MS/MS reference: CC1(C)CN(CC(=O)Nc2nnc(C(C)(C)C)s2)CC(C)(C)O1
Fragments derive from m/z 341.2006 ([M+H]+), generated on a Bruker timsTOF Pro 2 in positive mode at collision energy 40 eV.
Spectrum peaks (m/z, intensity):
#m/z|intensité|attribution
84.0814|9|C5H10N+
98.0970|3|C6H12N+
112.0762|4|C6H10NO+
126.1282|19|C8H16N+
138.1283|4|C9H16N+
156.1388|100|C9H18NO+
158.0750|43|C6H12N3S+
166.1228|2|C10H16NO+
184.1337|3|C10H18NO2+
212.1217|2|
